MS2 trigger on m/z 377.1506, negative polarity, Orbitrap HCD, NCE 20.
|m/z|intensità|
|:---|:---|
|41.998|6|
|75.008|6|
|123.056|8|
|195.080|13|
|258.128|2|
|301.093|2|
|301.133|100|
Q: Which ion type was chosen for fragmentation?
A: [M-H]-
Q: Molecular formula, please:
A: C22H22N2O4
Q: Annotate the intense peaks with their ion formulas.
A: 301.133 C20H17N2O-
Q: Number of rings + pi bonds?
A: 13
Q: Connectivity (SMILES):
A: COC(c1ccccc1)(c1ccccc1)C(Oc1nc(C)cc(C)n1)C(=O)O
Q: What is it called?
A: Ambrisentan
